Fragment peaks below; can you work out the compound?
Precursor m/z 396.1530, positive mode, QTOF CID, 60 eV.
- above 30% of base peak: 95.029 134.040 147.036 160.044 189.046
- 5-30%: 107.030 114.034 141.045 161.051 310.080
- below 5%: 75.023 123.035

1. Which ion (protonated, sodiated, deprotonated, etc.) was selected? [M+H]+
2. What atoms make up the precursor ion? C22H20F2N3O2+
3. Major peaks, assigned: 189.046 C10H6FN2O+, 161.051 C9H6FN2+, 141.045 C9H5N2+, 134.040 C8H5FN+, 95.029 C6H4F+
4. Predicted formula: C22H19F2N3O2
5. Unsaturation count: 14
6. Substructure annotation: amide; benzene ring; aryl fluoride
7. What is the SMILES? O=C(c1nn(-c2ccc(F)cc2)ccc1=O)N(c1ccc(F)cc1)C1CCCC1
8. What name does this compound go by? N-cyclopentyl-N,1-bis(4-fluorophenyl)-4-oxo-1,4-dihydropyridazine-3-carboxamide
